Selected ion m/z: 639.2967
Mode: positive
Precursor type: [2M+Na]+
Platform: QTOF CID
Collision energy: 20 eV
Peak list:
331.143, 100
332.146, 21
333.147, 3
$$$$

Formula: C16H21FN2O3
Precursor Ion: C32H42F2N4NaO6+
